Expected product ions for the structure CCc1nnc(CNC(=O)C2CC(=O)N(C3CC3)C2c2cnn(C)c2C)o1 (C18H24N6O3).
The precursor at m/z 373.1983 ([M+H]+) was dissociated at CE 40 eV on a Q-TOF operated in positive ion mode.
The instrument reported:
[m/z: 133.077 Int.: 37 (C8H9N2+); m/z: 135.092 Int.: 46 (C8H11N2+); m/z: 150.056 Int.: 100 (C8H8NO2+); m/z: 161.072 Int.: 81 (C9H9N2O+); m/z: 164.119 Int.: 27 (C9H14N3+); m/z: 190.098 Int.: 27 (C10H12N3O+); m/z: 218.130 Int.: 45 (C12H16N3O+); m/z: 246.124 Int.: 24 (C13H16N3O2+)]
